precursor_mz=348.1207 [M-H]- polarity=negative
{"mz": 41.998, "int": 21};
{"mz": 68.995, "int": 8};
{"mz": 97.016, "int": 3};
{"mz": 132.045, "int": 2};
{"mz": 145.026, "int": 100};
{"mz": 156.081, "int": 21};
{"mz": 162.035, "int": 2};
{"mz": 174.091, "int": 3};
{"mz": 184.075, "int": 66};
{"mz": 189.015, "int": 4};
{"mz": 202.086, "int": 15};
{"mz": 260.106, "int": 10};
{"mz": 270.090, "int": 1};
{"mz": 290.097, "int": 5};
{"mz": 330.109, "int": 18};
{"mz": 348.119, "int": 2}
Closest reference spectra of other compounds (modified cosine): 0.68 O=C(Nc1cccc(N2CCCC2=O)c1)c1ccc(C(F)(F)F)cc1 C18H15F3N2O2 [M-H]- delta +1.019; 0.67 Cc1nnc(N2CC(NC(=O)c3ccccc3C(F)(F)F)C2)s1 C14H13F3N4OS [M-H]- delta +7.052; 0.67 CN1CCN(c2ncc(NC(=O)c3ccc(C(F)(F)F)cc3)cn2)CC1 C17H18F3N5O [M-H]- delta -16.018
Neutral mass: 349.1290
Candidate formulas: C16H25ClFNO2S (+0.3 ppm), C15H25FNO3PS (+0.9 ppm), C19H18F3NO2 (-2.8 ppm); 39 CHNOPSFCl formulas within 5 ppm
What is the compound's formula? C19H18F3NO2
Report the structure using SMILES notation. O=C(NCC1(O)CCc2ccccc2C1)c1ccccc1C(F)(F)F
Which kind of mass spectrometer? Orbitrap ID-X
Which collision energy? NCE 30
